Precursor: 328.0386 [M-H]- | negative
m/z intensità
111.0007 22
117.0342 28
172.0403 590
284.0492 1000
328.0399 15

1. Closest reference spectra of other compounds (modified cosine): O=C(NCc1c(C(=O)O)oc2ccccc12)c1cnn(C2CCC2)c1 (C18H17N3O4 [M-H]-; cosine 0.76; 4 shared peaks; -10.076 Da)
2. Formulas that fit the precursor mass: C17H12ClNO4 (+1.2 ppm), C9H10F3N3O7 (-3.7 ppm), C9H16ClF4NO3S (-5.1 ppm), C12H9F6NO3 (-8.5 ppm), C12H10ClF2N5O2 (-9.8 ppm); 90 CHNOPSFCl formulas within 10 ppm
3. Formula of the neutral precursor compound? C17H12ClNO4
4. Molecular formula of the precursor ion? C17H11ClNO4-
5. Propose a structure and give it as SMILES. c1ccc(C(=O)NCc2c(C(=O)O)oc3ccccc23)c(Cl)c1
6. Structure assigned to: 3-{[(2-chlorophenyl)formamido]methyl}-1-benzofuran-2-carboxylic acid
7. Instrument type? Bruker timsTOF Pro 2
8. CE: 20 eV
9. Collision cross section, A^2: 244.9
